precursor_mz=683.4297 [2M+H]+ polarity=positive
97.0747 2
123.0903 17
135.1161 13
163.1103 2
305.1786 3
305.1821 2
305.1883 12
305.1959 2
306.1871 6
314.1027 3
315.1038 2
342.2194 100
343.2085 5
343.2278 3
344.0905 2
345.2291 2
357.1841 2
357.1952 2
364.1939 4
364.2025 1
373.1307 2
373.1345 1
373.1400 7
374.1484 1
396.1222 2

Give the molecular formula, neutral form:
C20H27N3O2
Fragment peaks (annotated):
342.2194 C20H28N3O2+; 135.1161 C10H15+; 123.0903 C7H11N2+
Propose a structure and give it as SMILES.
CC(NC(=O)CNC(=O)C12CC3CC(CC(C3)C1)C2)c1cccnc1
Instrument:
Bruker timsTOF Pro 2
Which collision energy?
stepped 20/40/60 eV
CCS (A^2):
262.6
